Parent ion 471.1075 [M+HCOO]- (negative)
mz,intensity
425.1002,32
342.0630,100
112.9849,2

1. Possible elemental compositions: C21H19ClN4O4 (-0.4 ppm), C21H18F4O5 (+0.6 ppm), C15H19F4N4O4P (+3.0 ppm), C14H29F2O6PS2 (-4.3 ppm), C15H20F6O7 (-4.8 ppm); 135 CHNOPSFCl formulas within 5 ppm
2. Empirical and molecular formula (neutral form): C21H19ClN4O4
3. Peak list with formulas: 425.1002 C21H18ClN4O4-
4. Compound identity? Lenvatinib
5. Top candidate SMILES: COc1cc2nccc(Oc3ccc(NC(=O)NC4CC4)c(Cl)c3)c2cc1C(N)=O
6. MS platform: Orbitrap ID-X
7. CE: 15% (normalized)
